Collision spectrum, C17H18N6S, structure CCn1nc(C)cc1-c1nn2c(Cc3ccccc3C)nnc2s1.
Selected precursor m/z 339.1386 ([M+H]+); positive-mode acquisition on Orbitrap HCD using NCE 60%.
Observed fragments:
206.0745:64 132.0224:66 121.0507:54 114.0119:100 105.0697:89[C8H9+] 93.0446:61[C5H5N2+] 85.0105:40 83.9901:31
